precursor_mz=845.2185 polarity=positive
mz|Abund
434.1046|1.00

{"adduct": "[2M+Na]+", "formula": "C22H21NO5S", "rdbe": "13", "instrument": "Bruker timsTOF Pro 2", "collision_energy": "20/40/60 eV combined", "ccs": "287.9"}
